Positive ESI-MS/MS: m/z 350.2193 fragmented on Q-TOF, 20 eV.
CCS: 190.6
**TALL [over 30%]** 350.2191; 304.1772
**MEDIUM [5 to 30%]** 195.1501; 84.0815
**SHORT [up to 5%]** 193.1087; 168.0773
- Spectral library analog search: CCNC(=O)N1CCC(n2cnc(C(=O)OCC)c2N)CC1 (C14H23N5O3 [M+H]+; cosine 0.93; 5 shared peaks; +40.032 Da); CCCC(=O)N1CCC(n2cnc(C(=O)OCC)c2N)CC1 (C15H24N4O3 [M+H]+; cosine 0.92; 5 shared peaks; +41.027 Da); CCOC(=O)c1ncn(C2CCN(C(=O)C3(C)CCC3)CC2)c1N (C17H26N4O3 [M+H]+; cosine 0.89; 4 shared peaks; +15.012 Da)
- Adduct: [M+H]+
- Theoretical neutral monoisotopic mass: 349.2114
- Neutral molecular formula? C17H27N5O3
- Which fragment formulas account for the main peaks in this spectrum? 304.1772 C15H22N5O2+, 195.1501 C11H19N2O+, 168.0773 C7H10N3O2+, 84.0815 C5H10N+
- Key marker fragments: 84.0815 = tetrahydropyridinium (piperidine type)
- Structure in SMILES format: CCOC(=O)c1ncn(C2CCN(C(=O)NC3CCCC3)CC2)c1N
